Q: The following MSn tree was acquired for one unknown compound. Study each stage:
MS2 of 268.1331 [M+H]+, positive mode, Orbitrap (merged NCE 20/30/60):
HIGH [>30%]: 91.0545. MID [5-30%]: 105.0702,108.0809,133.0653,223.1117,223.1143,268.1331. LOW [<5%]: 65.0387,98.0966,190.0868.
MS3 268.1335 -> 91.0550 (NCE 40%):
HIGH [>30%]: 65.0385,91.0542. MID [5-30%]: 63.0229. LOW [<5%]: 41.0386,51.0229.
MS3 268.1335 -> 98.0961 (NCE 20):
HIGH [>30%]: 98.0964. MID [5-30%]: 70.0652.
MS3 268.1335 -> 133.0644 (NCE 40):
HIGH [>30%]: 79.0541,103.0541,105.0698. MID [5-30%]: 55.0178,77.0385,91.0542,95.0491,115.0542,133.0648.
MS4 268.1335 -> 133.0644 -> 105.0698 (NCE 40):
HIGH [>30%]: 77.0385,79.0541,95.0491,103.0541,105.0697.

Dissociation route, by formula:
C17H18NO2+ -(C10H11NO2)-> C7H7+
C17H18NO2+ -(C8H9NO)-> C9H9O+ -(CO)-> C8H9+
{"formula": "C17H17NO2", "smiles": "O=C(NCc1ccccc1)C1CCOc2ccccc21"}
